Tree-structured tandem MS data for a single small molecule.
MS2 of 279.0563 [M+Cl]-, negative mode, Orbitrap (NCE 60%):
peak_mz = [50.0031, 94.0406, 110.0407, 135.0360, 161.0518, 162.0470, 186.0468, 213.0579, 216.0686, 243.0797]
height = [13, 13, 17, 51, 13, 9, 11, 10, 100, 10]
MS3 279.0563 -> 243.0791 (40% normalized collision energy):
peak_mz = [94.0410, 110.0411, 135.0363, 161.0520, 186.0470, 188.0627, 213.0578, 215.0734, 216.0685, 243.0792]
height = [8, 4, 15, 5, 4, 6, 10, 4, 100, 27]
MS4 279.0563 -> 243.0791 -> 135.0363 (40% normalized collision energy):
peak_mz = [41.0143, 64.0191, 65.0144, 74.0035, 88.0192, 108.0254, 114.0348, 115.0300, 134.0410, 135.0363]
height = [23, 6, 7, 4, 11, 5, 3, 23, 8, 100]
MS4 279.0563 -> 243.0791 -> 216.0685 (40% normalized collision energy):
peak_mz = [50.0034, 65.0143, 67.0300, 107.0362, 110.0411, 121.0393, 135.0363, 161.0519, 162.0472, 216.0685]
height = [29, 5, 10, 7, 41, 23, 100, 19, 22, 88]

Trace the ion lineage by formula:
C11H9ClFN6- -(ClH)-> C11H8FN6- -(CHN)-> C10H7FN5-
Molecular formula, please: C11H9FN6. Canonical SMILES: Nc1ncnc2n[nH]c(Nc3ccc(F)cc3)c12.
